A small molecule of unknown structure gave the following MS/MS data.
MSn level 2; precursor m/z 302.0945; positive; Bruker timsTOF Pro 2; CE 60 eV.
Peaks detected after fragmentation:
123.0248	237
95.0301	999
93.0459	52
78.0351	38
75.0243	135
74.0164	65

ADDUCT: [M+H]+
FORMULA: C15H12FN3O3
GROUPS: ester; benzene ring; pyridine; aryl fluoride
SMILES: C(=O)(OCCn1nc2ccccn2c1=O)c1cccc(F)c1
NAME: 2-{3-oxo-2H,3H-[1,2,4]triazolo[4,3-a]pyridin-2-yl}ethyl 3-fluorobenzoate
